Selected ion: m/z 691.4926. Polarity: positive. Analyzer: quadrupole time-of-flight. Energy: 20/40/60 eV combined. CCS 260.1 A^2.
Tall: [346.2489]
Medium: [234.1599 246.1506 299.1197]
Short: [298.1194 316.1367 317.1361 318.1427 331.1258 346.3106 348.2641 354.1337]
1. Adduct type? [2M+H]+
2. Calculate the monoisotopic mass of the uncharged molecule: 345.2416
3. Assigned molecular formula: C20H31N3O2
4. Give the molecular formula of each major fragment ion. 346.2489 C20H32N3O2+, 246.1506 C15H20NO2+, 234.1599 C13H20N3O+
5. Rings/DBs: 7
6. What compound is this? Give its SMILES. CN1CCN(Cc2cccc(C(=O)NC3CCCOC3(C)C)c2)CC1
